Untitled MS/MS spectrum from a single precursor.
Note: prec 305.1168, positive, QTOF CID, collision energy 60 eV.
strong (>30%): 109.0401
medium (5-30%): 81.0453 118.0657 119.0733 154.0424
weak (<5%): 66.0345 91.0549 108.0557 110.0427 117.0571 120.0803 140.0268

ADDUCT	[M+H]+
PRECURSOR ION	C15H18ClN4O+
FORMULA	C15H17ClN4O
SMILES	Cc1nc(C(=O)N2CCN(c3ccc(Cl)cc3)CC2)c[nH]1
